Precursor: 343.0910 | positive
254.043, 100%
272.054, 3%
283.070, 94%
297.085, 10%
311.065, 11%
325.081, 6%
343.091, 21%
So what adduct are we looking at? [M+H]+. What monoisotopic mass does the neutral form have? 342.0827. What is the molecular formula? C15H13F3N2O4. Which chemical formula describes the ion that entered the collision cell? C15H14F3N2O4+. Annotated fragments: 325.081 C15H12F3N2O3+, 311.065 C14H10F3N2O3+, 297.085 C14H12F3N2O2+, 283.070 C13H10F3N2O2+, 254.043 C12H7F3NO2+. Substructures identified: ester, amide, methoxy, benzene ring, trifluoromethyl. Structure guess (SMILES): COC(=O)CNC(=O)c1nc(-c2cccc(C(F)(F)F)c2)oc1C. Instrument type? Bruker timsTOF Pro 2. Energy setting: 20 eV. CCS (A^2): 178.3.
